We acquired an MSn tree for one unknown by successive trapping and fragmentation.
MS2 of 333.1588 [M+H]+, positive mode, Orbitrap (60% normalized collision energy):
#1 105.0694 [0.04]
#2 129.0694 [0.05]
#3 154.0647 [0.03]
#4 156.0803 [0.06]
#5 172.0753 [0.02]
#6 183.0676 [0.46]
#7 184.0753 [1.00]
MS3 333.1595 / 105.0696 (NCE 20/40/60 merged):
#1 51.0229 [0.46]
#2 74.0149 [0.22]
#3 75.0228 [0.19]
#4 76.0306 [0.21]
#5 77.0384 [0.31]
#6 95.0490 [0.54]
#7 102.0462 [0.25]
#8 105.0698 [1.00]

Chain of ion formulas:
C21H21N2O2+, minus C13H12N2O2 gives C8H9+
1. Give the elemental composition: C21H20N2O2
2. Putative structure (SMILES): Cc1cccc(CC(=O)NCc2cccc(Oc3ccccn3)c2)c1
